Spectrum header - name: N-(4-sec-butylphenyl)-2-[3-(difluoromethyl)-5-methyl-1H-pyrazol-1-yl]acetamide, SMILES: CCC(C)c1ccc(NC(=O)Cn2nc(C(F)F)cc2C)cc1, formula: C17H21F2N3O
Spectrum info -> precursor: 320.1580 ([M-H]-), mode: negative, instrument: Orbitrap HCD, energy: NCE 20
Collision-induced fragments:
{"mzs": [320.1580, 145.0577, 171.0369, 125.0514],
 "intensities": [100, 10, 6, 4],
 "ion": ["C17H20F2N3O-", "C6H7F2N2-", "", "C6H6FN2-"]}
